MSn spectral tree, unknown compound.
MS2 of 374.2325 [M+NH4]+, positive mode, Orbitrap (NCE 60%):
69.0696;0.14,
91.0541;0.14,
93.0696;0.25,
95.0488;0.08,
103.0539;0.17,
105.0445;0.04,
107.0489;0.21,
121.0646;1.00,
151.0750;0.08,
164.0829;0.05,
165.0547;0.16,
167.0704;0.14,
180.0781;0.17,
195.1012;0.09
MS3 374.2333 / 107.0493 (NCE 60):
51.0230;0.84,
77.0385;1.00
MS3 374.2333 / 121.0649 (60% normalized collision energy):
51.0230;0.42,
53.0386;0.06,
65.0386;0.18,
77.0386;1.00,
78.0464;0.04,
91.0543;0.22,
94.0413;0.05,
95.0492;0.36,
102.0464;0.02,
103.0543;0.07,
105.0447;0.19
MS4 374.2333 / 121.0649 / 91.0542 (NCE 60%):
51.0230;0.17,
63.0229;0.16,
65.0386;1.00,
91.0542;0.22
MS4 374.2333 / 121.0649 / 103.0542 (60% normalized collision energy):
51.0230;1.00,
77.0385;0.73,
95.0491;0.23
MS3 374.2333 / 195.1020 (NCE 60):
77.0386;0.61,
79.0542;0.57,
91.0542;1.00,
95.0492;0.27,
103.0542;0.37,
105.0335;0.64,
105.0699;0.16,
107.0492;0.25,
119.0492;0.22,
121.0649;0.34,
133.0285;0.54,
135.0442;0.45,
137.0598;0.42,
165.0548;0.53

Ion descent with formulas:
C22H32NO4+, minus C15H25NO3 gives C7H7O+
C22H32NO4+, minus C14H23NO3 gives C8H9O+, minus CH2O gives C7H7+
C22H32NO4+, minus C14H23NO3 gives C8H9O+, minus H2O gives C8H7+
C22H32NO4+, minus C11H17NO gives C11H15O3+
Write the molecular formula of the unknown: C22H28O4. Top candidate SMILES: COc1cc(CCc2ccc(OCC=C(C)C)cc2)cc(OC)c1OC.
